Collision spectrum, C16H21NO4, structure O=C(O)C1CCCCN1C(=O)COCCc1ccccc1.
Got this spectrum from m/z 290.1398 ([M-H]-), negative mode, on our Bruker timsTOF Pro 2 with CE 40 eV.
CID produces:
84.083	6
128.072	100
142.087	5
CCS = 172.6
